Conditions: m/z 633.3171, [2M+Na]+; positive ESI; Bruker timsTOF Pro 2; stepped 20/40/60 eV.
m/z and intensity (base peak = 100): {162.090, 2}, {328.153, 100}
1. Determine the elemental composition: C17H23NO4
2. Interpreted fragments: 328.153 C17H23NNaO4+
3. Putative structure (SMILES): COc1ccc(CC(=O)N2CCCCC2CCC(=O)O)cc1
